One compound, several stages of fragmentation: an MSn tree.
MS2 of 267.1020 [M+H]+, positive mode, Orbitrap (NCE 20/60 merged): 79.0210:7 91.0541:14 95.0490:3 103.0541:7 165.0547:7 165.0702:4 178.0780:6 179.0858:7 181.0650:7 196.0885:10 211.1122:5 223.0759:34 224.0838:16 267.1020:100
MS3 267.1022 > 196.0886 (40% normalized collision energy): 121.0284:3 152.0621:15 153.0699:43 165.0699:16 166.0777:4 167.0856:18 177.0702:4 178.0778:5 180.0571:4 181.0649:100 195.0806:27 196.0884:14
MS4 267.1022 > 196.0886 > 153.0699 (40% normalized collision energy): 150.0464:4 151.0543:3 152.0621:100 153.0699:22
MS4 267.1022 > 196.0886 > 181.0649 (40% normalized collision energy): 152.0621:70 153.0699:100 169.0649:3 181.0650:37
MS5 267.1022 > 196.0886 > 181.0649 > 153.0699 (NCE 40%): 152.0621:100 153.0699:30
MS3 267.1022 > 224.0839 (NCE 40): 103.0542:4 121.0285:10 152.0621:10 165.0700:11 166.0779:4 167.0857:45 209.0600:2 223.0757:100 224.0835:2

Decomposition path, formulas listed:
C17H15O3+ -(C2H3O)-> C15H12O2+
FORMULA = C17H14O3
SMILES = COc1cc(C)c2c(=O)c(-c3ccccc3)coc2c1
NAME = 5-Methyl-7-methoxyisoflavone
